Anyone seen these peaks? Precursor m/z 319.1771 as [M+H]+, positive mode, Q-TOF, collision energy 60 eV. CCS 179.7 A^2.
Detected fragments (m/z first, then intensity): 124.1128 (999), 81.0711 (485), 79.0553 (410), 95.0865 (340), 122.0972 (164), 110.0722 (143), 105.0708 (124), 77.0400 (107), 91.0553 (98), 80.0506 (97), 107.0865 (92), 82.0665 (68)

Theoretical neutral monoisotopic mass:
318.1692
Formula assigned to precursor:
C16H23N4O3+
Which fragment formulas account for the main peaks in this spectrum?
124.1128 C8H14N+; 122.0972 C8H12N+; 95.0865 C7H11+; 81.0711 C6H9+; 79.0553 C6H7+
Fragment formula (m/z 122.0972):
C8H12N+
What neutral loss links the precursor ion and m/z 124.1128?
C8H9N3O3
Chemical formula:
C16H22N4O3
rdbe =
8
Notes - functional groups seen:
carboxylic acid; amide; pyrrolidine
Give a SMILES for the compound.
O=C(O)C1CC2CCCCC2N1C(=O)Cn1cc(C2CC2)nn1
